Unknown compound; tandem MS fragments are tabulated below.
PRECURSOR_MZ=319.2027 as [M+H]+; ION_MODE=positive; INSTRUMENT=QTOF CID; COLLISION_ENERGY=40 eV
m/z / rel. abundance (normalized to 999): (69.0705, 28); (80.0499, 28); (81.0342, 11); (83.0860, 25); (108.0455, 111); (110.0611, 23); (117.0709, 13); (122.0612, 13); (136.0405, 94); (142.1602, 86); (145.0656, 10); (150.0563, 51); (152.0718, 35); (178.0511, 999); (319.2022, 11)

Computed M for [M+H]+: 319.2027 - 1.0073 = 318.1954
18 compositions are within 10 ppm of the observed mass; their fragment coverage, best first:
C18H26N2O3 +3.4 ppm, 100%
C13H27ClN6O +6.1 ppm, 88%
C16H28F2N2S +4.1 ppm, 76%
C12H27N6O2P +6.6 ppm, 24%
Since C18H26N2O3 explains more fragment intensity than any rival, it was chosen (+3.4 ppm, RDBE 7).
Product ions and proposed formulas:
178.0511 C9H8NO3+, loss of C9H19N
152.0718 C8H10NO2+, loss of C10H17NO
150.0563 C8H8NO2+, loss of C10H19NO
142.1602 C9H20N+, loss of C9H7NO3
136.0405 C7H6NO2+, loss of C11H21NO
108.0455 C6H6NO+, loss of C12H21NO2
Annotation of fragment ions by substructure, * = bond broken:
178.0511 *C(=O)c1cc(NC(C)=O)ccc1O
152.0718 *c1cc(NC(C)=O)ccc1O
150.0563 *c1cc(NC(C)=O)ccc1O
142.1602 *N1CCCC1CCC(C)C
Answer: C18H26N2O3, CC(=O)Nc1ccc(O)c(C(=O)N2CCCC2CCC(C)C)c1
